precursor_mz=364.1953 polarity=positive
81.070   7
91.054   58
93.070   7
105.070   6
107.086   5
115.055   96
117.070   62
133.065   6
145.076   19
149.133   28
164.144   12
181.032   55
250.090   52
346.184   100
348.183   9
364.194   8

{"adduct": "[M+H]+", "formula": "C20H29NO3S", "precursor_ion": "C20H30NO3S+", "fragments": "346.184 C20H28NO2S+; 117.070 C9H9+; 115.055 C9H7+", "diagnostic_ions": "91.054 = benzyl/tropylium", "smiles": "CC1CCC(O)C(C2CCCN2S(=O)(=O)c2ccc(C3CC3)cc2)C1", "instrument": "Bruker timsTOF Pro 2", "collision_energy": "20/40/60 eV combined", "ccs": "186.2"}
